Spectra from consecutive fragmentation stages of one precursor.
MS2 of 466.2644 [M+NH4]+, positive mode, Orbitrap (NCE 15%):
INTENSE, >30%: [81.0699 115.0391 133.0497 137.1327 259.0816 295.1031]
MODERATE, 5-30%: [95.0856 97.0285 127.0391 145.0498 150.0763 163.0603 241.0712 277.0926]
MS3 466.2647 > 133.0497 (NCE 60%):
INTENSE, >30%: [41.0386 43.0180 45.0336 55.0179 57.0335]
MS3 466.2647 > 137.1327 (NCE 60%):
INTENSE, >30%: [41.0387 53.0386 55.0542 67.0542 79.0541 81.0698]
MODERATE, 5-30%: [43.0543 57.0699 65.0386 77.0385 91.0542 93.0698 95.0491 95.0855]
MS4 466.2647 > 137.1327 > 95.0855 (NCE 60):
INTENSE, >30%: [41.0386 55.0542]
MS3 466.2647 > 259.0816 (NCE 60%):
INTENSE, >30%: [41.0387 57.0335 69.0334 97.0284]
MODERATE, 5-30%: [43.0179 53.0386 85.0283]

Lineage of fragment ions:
C21H40NO10+ -(C16H31NO6)-> C5H9O4+
C21H40NO10+ -(C11H23NO10)-> C10H17+ -(C3H6)-> C7H11+
C21H40NO10+ -(C10H25NO3)-> C11H15O7+
Formula	C21H36O10
Class	Prenol lipids / Terpene glycosides
Np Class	Terpenoids / Monoterpenoids / Acyclic monoterpenoids
Smiles	CC(C)=CCCC(C)=CCOC1OC(COC2OCC(O)(CO)C2O)C(O)C(O)C1O
Main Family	Hypoxidaceae
